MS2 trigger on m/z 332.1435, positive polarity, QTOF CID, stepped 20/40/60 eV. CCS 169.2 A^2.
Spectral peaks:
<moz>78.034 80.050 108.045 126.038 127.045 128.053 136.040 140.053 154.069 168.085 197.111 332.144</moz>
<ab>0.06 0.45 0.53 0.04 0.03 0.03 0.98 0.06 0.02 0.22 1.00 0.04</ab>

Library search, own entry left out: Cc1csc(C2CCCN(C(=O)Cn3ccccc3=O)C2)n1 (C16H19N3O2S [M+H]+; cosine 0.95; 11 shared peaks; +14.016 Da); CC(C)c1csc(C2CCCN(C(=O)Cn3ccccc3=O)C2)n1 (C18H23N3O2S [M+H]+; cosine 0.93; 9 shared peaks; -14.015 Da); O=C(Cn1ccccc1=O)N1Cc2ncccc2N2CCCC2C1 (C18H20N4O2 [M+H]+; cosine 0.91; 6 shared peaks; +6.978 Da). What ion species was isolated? [M+H]+. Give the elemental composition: C17H21N3O2S. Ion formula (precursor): C17H22N3O2S+. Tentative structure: CCc1csc(C2CCCN(C(=O)Cn3ccccc3=O)C2)n1.
